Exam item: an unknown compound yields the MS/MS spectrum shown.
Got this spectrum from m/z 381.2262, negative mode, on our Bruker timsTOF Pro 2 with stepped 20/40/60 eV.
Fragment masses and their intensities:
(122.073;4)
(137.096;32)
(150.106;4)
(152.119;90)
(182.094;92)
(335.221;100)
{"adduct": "[M+HCOO]-", "formula": "C16H28N6O2", "name": "2-(4-{[(3-tert-butyl-1-methyl-1H-pyrazol-5-yl)carbamoyl]amino}piperidin-1-yl)acetamide", "smiles": "Cn1nc(C(C)(C)C)cc1NC(=O)NC1CCN(CC(N)=O)CC1"}
